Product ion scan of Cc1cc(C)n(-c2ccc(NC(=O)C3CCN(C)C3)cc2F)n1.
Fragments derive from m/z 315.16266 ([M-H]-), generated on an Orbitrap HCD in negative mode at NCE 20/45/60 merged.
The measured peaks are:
LARGE (above 30% of base peak) at m/z 204.09367, 315.16244.
MEDIUM (5-30%) at m/z 143.06124, 189.07064.
SMALL (below 5%) at m/z 158.07259, 169.06449, 184.08765, 196.05179, 258.10449.
